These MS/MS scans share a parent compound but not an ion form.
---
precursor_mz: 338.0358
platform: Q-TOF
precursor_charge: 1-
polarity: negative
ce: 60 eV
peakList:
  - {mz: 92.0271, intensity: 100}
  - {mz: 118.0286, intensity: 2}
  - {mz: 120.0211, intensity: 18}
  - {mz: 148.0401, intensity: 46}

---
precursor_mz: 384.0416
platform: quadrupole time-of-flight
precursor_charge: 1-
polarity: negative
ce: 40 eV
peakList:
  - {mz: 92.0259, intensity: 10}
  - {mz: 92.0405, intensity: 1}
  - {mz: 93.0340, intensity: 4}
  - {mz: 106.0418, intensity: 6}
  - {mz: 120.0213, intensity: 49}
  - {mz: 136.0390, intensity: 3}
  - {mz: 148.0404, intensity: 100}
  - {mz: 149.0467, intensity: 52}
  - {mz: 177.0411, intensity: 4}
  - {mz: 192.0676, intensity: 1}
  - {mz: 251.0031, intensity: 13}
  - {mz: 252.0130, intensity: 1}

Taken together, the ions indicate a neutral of 339.0431 from 338.0358 as [M-H]-; 339.0434 from 384.0416 as [M+HCOO]-.
Formula	C16H15Cl2NO3
Fragments	from the [M+HCOO]- precursor, 251.0031 C13H9Cl2O-; 148.0404 C8H6NO2-; 136.0390 C7H6NO2-; 93.0340 C6H5O-
Smiles	O=C(NCCO)c1ccc(OCc2ccc(Cl)c(Cl)c2)cc1
